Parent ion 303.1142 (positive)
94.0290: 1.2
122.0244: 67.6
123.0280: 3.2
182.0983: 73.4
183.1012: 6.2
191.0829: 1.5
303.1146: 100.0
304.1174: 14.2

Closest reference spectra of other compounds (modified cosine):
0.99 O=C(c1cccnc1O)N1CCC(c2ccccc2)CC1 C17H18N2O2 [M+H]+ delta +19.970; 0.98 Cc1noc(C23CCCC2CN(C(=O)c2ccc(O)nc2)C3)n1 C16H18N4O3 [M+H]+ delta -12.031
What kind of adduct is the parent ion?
[M+H]+
Monoisotopic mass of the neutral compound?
302.1067
What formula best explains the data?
C16H15FN2O3
Precursor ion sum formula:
C16H16FN2O3+
Can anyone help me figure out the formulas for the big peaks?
182.0983 C10H13FNO+
How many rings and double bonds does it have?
10
Deduced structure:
O=C(c1cccnc1O)N1CCC(Oc2cccc(F)c2)C1
Instrument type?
Bruker timsTOF Pro 2
Collision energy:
20 eV
CCS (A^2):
170.2
